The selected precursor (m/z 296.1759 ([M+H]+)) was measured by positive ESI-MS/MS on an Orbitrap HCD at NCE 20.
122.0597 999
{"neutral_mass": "295.1685", "candidate_formulas": "C18H21N3O (+0.5 ppm), C8H19F2N9O (+1.9 ppm), C10H25N5O3S (+2.8 ppm), C13H21F4N3 (+5.0 ppm); 6 CHNOPSFCl formulas within 5 ppm", "formula": "C18H21N3O", "precursor_ion": "C18H22N3O+", "fragments": "122.0597 C7H8NO+", "smiles": "CCc1[nH]ccc1C(=O)N1CCN(C2CC2)c2ccccc21"}
